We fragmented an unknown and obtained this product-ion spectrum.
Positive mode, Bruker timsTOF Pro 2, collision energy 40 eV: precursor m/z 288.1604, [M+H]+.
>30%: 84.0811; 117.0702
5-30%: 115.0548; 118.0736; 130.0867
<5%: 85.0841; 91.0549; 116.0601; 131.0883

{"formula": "C17H21NO3", "smiles": "C1Cc2ccccc2C1CC(=O)N1CCCCC1C(=O)O"}
